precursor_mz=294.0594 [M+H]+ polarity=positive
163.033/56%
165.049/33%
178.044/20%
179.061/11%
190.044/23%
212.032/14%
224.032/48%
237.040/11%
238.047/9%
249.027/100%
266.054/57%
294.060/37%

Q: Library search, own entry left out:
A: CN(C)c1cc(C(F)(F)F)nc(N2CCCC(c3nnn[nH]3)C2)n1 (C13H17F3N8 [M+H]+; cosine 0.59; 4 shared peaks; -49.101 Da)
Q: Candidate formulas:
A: C12H14F3NS2 (+0.5 ppm), C10H11N7S2 (+1.3 ppm), C11H10F3NO5 (+3.5 ppm), C8H15Cl2F2N3O2 (+4.0 ppm), C7H15ClF2N3O3P (+4.6 ppm); 50 CHNOPSFCl formulas within 10 ppm
Q: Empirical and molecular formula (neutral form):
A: C10H11N7S2
Q: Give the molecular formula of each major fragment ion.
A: 224.032 C9H10N3S2+; 212.032 C8H10N3S2+; 178.044 C8H8N3S+; 165.049 C8H9N2S+; 163.033 C8H7N2S+
Q: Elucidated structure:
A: Cc1sc2nc(SCc3nnn[nH]3)nc(N)c2c1C
Q: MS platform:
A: Bruker timsTOF Pro 2
Q: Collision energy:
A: 20 eV
Q: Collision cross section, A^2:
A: 163.0
